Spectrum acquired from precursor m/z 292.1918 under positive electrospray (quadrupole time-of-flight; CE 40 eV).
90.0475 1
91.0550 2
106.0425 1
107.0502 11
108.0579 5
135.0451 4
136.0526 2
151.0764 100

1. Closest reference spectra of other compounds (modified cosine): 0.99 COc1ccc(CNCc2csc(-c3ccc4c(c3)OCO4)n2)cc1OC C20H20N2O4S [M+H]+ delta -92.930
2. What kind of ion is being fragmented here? [M+H]+
3. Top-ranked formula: C17H25NO3
4. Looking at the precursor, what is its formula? C17H26NO3+
5. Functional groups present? methoxy; tertiary amine; benzene ring; morpholine
6. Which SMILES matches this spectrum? COc1ccc(CN2CCOC3(CCCC3)C2)cc1OC
7. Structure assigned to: 9-[(3,4-dimethoxyphenyl)methyl]-6-oxa-9-azaspiro[4.5]decane
